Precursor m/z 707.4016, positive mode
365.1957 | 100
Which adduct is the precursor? [2M+Na]+. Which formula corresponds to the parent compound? C19H26N4O2. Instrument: Bruker timsTOF Pro 2. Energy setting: stepped 20/40/60 eV. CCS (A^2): 272.9.
